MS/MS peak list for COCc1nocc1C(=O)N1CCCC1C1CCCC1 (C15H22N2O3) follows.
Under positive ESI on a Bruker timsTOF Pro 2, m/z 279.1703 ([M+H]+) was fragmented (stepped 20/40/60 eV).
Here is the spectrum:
279.1709|36
247.1447|100
140.0344|3
125.0345|5
123.1171|3
95.0857|6
81.0700|33
79.0543|10
77.0387|3
67.0545|6
